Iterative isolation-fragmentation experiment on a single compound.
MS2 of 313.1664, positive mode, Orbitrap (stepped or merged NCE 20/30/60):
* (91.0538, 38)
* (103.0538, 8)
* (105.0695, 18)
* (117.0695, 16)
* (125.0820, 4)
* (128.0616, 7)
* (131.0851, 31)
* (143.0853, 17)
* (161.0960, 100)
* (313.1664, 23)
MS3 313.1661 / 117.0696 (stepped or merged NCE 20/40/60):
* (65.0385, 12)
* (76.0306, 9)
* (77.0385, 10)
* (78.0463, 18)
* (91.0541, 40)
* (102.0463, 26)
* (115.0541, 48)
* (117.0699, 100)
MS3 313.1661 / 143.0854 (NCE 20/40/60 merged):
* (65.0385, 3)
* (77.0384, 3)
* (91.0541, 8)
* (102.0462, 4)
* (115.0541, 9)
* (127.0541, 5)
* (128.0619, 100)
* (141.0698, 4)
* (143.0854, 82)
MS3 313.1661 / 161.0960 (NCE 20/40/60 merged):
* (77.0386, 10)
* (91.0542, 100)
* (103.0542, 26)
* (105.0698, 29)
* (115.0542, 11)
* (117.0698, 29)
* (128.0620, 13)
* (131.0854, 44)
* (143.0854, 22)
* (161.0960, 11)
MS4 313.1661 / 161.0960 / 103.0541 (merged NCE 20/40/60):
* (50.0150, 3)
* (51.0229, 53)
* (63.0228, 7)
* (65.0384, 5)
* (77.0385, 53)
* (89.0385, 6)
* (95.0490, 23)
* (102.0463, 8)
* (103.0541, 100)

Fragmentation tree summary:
C17H21N4O2+, minus C8H12N4O2 gives C9H9+
C17H21N4O2+, minus C6H10N4O2 gives C11H11+
C17H21N4O2+, minus C6H8N4O gives C11H13O+, minus C3H6O gives C8H7+
adduct	[M+H]+
formula	C17H20N4O2
smiles	O=C(N1CC(n2nccn2)C1)C1(c2ccccc2)CCOCC1
